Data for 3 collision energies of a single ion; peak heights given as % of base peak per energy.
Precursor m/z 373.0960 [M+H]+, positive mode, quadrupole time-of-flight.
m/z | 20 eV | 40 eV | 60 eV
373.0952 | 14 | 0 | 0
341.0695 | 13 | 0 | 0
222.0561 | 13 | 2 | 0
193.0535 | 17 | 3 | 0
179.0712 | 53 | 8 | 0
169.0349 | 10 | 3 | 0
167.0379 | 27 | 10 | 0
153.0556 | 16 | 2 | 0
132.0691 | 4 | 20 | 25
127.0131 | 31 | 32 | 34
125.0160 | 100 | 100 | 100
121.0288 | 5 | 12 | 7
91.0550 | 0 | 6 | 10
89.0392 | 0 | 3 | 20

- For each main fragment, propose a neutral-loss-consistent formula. 341.0695 C18H14ClN2O3+, 193.0535 C10H10ClN2+, 179.0712 C10H11O3+, 167.0379 C8H8ClN2+, 153.0556 C8H9O3+, 132.0691 C8H8N2+, 125.0160 C7H6Cl+, 121.0288 C7H5O2+
- Predicted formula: C19H17ClN2O4
- What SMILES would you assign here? COC(=O)c1ccc(OC(C)c2nc(Cc3ccc(Cl)cc3)no2)cc1
- Name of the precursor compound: methyl 4-(1-{3-[(4-chlorophenyl)methyl]-1,2,4-oxadiazol-5-yl}ethoxy)benzoate
